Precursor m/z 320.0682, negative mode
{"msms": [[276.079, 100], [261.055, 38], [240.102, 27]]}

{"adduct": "[M-H]-", "candidate_formulas": "C7H15ClF3N7S (+1.4 ppm), C13H18F2NO2PS (-2.9 ppm), C16H16ClNO4 (-4.1 ppm); 36 CHNOPSFCl formulas within 5 ppm", "formula": "C16H16ClNO4", "precursor_ion": "C16H15ClNO4-", "name": "4-Chloro-2-(4-(ethoxycarbonyl)-1,5-dimethyl-1H-pyrrol-2-yl)benzoic acid", "smiles": "CCOC(=O)c1cc(-c2cc(Cl)ccc2C(=O)O)n(C)c1C", "instrument": "Orbitrap ID-X", "collision_energy": "NCE 30%"}
